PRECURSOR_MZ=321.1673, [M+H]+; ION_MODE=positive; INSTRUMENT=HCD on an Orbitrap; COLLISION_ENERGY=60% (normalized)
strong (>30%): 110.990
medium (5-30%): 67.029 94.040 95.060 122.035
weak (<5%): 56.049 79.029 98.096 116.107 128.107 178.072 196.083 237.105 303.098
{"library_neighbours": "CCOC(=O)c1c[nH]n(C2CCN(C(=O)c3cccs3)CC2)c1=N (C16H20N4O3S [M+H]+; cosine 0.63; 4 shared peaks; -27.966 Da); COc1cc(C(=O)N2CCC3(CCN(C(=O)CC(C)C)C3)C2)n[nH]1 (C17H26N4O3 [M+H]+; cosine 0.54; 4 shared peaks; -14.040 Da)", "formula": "C14H20N6O3"}
